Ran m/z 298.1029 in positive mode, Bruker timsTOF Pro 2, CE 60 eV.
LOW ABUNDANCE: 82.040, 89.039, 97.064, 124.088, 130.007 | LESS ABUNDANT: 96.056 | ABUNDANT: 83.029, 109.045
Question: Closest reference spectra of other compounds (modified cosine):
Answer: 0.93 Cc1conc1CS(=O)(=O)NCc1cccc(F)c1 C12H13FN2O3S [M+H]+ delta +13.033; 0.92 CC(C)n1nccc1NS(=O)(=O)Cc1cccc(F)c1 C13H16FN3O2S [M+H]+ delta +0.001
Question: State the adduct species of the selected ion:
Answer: [M+H]+
Question: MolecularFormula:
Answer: C13H16FN3O2S
Question: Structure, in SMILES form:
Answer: CCCc1cc(NS(=O)(=O)Cc2cccc(F)c2)n[nH]1
